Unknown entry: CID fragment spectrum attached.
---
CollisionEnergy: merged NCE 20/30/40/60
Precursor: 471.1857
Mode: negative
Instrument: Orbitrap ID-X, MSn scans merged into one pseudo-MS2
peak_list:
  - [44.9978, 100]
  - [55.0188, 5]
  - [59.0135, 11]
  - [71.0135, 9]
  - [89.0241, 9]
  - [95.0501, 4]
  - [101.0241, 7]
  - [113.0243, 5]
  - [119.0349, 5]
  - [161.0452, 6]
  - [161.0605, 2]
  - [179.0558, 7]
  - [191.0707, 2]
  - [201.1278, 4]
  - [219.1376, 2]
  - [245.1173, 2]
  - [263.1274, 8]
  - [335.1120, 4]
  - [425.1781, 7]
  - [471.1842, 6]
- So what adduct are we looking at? [M+HCOO]-
- What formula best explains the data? C21H30O9
- What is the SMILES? C=C1C(=O)OC2C1CCC(C)(O)C1CC(OC3OC(CO)C(O)C(O)C3O)C(=C)C21
